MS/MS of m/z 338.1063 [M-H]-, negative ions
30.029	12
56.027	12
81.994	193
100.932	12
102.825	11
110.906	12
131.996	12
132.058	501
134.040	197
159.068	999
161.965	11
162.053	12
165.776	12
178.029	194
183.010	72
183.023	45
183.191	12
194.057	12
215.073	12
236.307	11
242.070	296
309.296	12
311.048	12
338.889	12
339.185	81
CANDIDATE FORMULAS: C10H19F5N3O2P (+0.2 ppm), C14H23F2NO2S2 (-0.7 ppm), C17H14FN5O2 (+1.2 ppm), C13H22FNO6S (-4.7 ppm), C11H16F3N5O4 (-5.5 ppm); 64 CHNOPSFCl formulas within 10 ppm
FORMULA: C17H14FN5O2
FRAGMENTS: 242.070 C11H8N5O2-; 134.040 C8H5FN-; 81.994 C3NO2-
SMILES: O=C(CNC(=O)c1ccccc1F)Nc1cccc(-n2cnnc2)c1
INSTRUMENT: Bruker timsTOF Pro 2
COLLISION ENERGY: 40 eV
CCS: 191.1
